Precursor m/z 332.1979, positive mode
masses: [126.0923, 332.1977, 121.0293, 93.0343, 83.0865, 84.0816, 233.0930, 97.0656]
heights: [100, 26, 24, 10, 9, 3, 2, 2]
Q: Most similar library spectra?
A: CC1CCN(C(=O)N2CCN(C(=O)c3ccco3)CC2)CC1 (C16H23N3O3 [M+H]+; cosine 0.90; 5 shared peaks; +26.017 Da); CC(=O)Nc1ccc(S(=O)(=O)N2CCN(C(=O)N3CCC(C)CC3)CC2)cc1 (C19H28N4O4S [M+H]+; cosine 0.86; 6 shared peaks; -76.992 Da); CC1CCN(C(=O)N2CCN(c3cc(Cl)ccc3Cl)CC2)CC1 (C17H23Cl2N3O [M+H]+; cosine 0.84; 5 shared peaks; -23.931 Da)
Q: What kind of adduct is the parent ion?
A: [M+H]+
Q: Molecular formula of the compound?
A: C18H25N3O3
Q: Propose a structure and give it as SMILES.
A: CC1CCN(C(=O)N2CCN(C(=O)c3cccc(O)c3)CC2)CC1
Q: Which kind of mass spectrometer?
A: Bruker timsTOF Pro 2
Q: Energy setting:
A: stepped 20/40/60 eV
Q: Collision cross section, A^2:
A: 176.9
